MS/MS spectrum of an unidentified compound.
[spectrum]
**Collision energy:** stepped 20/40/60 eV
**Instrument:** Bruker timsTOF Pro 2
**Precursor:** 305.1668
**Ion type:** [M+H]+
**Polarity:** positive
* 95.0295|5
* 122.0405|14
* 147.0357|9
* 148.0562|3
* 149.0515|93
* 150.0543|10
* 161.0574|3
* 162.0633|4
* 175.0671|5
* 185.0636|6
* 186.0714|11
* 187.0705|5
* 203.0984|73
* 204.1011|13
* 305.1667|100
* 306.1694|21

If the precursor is [M+H]+, then M = 305.1668 - 1.0073 = 304.1595 Da.
Elemental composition C17H21FN2O2 (+2.7 ppm, RDBE 8), picked from 23 formulas within 10 ppm.
Main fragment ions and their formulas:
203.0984 C12H12FN2+, loss of C5H10O2
186.0714 C12H9FN+, loss of C5H13NO2
185.0636 C12H8FN+, loss of C5H14NO2
175.0671 C10H8FN2+, loss of C7H14O2
149.0515 C8H6FN2+, loss of C9H16O2
147.0357 C8H4FN2+, loss of C9H18O2
122.0405 C7H5FN+, loss of C10H17NO2
Substructure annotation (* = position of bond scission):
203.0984 *C1CCN(c2ccc(F)cc2C#N)CC1
122.0405 *c1ccc(F)cc1C#N
Record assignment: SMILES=N#Cc1cc(F)ccc1N1CCC(OCC2CCOC2)CC1; formula=C17H21FN2O2
Note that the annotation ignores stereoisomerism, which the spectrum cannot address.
